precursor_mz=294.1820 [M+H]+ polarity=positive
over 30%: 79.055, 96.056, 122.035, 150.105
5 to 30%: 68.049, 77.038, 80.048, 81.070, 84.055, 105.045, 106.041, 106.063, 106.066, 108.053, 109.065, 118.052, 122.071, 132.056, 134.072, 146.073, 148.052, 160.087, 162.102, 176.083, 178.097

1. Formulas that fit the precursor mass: C12H24FN3O4 (-1.2 ppm), C15H23N3O3 (+2.7 ppm), C10H21F2N7O (-9.7 ppm); 14 CHNOPSFCl formulas within 10 ppm
2. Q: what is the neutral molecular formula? C15H23N3O3
3. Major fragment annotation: 150.105 C8H12N3+; 148.052 C7H6N3O+; 122.035 C5H4N3O+; 106.041 C5H4N3+; 96.056 C4H6N3+; 81.070 C6H9+; 79.055 C6H7+; 77.038 C6H5+
4. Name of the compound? 3,5-dimethyl-N-[5-(oxan-3-yl)-1H-pyrazol-3-yl]oxolane-2-carboxamide
5. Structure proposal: CC1CC(C)C(C(=O)Nc2cc(C3CCCOC3)[nH]n2)O1
6. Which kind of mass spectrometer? Bruker timsTOF Pro 2
7. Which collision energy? 60 eV
8. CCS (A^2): 173.7
